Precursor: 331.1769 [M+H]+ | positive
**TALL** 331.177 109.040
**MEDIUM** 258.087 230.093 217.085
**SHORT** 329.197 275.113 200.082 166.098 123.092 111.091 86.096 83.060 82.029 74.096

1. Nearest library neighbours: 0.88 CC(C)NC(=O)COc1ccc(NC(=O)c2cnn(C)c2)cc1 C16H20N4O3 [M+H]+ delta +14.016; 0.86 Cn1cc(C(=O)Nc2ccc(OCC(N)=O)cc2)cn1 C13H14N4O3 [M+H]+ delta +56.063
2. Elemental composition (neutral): C17H22N4O3
3. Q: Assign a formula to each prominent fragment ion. 258.087 C13H12N3O3+, 230.093 C12H12N3O2+, 123.092 C7H11N2+, 109.040 C5H5N2O+
4. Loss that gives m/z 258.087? C4H11N
5. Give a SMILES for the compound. CC(C)CNC(=O)COc1ccc(NC(=O)c2cnn(C)c2)cc1
6. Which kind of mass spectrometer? Bruker timsTOF Pro 2
7. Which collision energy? 20/40/60 eV combined
8. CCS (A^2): 179.9
